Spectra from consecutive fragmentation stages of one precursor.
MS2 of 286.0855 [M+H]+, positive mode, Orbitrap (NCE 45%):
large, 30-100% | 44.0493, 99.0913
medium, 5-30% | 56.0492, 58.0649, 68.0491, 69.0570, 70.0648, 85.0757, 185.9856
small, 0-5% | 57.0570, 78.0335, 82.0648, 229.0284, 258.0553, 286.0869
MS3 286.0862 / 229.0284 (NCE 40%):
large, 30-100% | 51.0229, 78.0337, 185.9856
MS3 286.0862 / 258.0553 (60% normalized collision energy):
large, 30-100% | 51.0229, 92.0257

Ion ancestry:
C11H16N3O4S+, minus C3H7N gives C8H9N2O4S+
C11H16N3O4S+, minus C2H4 gives C9H12N3O4S+
Elemental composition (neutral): C11H15N3O4S. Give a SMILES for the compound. O=[N+]([O-])c1ccccc1S(=O)(=O)N1CCCNCC1.
